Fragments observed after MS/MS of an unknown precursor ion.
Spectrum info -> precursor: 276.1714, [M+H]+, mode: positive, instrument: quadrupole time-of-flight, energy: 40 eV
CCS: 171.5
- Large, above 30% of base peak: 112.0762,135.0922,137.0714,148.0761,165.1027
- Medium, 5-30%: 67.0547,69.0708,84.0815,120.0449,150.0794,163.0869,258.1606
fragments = 165.1027 C9H13N2O+; 148.0761 C9H10NO+; 135.0922 C8H11N2+
formula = C15H21N3O2
rdbe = 7
groups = amide, primary amine, aniline nitrogen, benzene ring
smiles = CN1CCOc2ccc(NC(=O)C3CCC(N)C3)cc21
name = 3-amino-N-(4-methyl-3,4-dihydro-2H-1,4-benzoxazin-6-yl)cyclopentane-1-carboxamide
